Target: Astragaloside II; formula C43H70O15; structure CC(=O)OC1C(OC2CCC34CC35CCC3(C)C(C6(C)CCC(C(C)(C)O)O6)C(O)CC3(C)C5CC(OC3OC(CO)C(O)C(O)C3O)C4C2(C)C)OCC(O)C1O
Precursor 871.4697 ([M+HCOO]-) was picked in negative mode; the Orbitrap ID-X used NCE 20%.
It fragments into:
above 30% of base peak: 871.468 | 5-30%: 59.013 [C2H3O2-]	89.024 [C3H5O3-]	179.055 [C6H11O6-]	765.440 [C41H65O13-]	825.462 [C43H69O15-]
